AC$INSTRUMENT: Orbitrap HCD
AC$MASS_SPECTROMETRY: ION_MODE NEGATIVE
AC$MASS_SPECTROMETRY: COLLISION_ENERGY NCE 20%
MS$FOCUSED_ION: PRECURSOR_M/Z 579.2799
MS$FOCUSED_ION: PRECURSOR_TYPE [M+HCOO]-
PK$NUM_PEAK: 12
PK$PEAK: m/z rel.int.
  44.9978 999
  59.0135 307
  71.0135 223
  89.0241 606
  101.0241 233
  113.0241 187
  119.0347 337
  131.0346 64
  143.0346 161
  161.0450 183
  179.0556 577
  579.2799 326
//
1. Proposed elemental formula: C29H42O9
2. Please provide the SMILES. CC12CCC(OC3OC(CO)C(O)C(O)C3O)CC1=CCC1C2CCC2(C)C(C3=CC(=O)OC3)CCC12O
